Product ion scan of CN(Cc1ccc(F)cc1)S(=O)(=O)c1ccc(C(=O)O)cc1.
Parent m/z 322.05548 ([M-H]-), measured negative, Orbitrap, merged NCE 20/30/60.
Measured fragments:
141.00090 999
170.02752 430
64.96978 425
322.05523 222
202.03381 199
63.96200 195
139.99332 168
106.06580 29
